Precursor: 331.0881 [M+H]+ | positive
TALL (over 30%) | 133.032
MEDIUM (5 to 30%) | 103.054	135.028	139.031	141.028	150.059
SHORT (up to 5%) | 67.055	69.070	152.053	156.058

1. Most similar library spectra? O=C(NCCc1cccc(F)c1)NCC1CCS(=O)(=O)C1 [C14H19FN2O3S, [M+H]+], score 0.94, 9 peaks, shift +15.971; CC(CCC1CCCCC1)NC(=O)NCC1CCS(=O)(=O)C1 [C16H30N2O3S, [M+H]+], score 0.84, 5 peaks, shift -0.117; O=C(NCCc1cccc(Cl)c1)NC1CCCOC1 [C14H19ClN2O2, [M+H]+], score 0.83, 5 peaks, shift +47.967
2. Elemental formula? C14H19ClN2O3S
3. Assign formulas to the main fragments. 150.059 C5H12NO2S+; 139.031 C8H8Cl+; 133.032 C5H9O2S+; 103.054 C8H7+; 69.070 C5H9+
4. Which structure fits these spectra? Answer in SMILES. C1(CNC(=O)NCCc2cccc(Cl)c2)CCS(=O)(=O)C1
5. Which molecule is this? 1-[2-(3-chlorophenyl)ethyl]-3-[(1,1-dioxo-1lambda6-thiolan-3-yl)methyl]urea
6. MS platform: Bruker timsTOF Pro 2
7. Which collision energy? 40 eV
8. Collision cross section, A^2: 168.1
